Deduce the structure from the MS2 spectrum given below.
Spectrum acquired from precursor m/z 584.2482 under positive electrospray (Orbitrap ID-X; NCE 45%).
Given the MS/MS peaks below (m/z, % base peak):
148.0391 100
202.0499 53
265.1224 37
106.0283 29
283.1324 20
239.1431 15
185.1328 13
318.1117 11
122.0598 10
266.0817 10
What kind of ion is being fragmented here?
[M+H]+
Neutral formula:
C31H37NO10
Proposed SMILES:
CC(=O)OCC1(C)C(OC(C)=O)CCC2(C)C1CC(OC(C)=O)C1(C)Oc3cc(-c4cccnc4)oc(=O)c3C(O)C21
Which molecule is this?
Pyripyropene A
Most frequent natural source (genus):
Aspergillus
